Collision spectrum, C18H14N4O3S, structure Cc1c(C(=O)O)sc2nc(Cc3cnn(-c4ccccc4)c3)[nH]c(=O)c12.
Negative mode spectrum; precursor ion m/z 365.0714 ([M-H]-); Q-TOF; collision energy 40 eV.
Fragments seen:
strong (>30%): 228.024 [C11H6N3OS-] 294.071 321.082 [C17H13N4OS-]
medium (5-30%): 155.062 [C10H7N2-] 165.013 [C7H5N2OS-] 202.021 216.024 217.032
CCS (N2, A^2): 190.0
